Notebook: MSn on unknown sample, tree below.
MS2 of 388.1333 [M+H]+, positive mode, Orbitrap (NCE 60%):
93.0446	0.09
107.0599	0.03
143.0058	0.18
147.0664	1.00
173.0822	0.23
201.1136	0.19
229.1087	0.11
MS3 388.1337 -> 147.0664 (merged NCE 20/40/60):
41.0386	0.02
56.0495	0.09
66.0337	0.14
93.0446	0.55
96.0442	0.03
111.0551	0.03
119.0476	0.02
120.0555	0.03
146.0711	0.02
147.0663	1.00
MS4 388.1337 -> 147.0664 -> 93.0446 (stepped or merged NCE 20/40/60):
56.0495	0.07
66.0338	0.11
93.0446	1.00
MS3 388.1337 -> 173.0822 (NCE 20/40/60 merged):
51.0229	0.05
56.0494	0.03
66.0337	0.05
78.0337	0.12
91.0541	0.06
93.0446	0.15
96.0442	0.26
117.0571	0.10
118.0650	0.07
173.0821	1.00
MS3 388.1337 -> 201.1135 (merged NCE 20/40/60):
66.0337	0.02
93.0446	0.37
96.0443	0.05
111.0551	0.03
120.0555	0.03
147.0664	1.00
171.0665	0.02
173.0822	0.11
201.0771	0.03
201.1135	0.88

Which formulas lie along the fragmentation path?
C19H20ClFN5O+ -(C12H13ClFNO)-> C7H7N4+ -(C2H2N2)-> C5H5N2+
C19H20ClFN5O+ -(C10H11ClFNO)-> C9H9N4+
C19H20ClFN5O+ -(C8H7ClFNO)-> C11H13N4+
Formula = C19H19ClFN5O
Smiles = O=C(NCc1ccc(F)c(Cl)c1)C1CCN(c2nnc3ccccn23)CC1
Name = N-[(3-CHLORO-4-FLUOROPHENYL)METHYL]-1-{[1,2,4]TRIAZOLO[4,3-A]PYRIDIN-3-YL}PIPERIDINE-4-CARBOXAMIDE
